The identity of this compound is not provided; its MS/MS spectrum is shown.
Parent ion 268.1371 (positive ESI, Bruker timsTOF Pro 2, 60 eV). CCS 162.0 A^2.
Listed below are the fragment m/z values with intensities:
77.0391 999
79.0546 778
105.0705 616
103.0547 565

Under [M+H]+, neutral M equals 268.1371 - 1.0073 = 267.1298 Da.
Formula: C14H21NO2S, +2.0 ppm, RDBE 5 (one of 10 candidates at 10 ppm).
Annotated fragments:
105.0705 C8H9+, loss of C6H13NO2S
103.0547 C8H7+, loss of C6H15NO2S
79.0546 C6H7+, loss of C8H15NO2S
77.0391 C6H5+, loss of C8H17NO2S; phenyl
These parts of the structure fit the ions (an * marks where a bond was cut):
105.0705 *Cc1cc(C)ccc1*
103.0547 *Cc1cc(C)ccc1*
Taken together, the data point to c1cc(C)cc(CSCC(=O)NC(C)C)c1OC (C14H21NO2S).
